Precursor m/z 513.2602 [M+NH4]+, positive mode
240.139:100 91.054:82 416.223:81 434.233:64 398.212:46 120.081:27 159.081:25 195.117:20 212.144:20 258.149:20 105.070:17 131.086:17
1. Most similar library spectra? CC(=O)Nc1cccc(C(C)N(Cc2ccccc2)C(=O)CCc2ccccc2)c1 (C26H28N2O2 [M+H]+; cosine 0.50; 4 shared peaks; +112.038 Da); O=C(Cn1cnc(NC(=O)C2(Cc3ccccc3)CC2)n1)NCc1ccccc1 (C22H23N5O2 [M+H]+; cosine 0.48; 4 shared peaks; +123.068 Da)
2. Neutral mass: 495.2257
3. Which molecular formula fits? C28H33NO7
4. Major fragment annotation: 434.233 C27H32NO4+; 416.223 C27H30NO3+; 91.054 C7H7+
5. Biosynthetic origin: Alkaloids / Pseudoalkaloids / Cytochalasan alkaloids
6. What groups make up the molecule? lactam, ketone, alcohol, benzene ring, epoxide
7. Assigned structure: CC1C2C(Cc3ccccc3)NC(=O)C23OC(=O)OC=CC(C)(O)C(=O)C(C)CC=CC3C2OC12C
8. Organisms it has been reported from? Mariannaea elegans, Aspergillus flavipes, Aspergillus clavatus and others
9. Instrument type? Orbitrap ID-X, MSn scans merged into one pseudo-MS2
10. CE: stepped or merged NCE 15/20/40/60
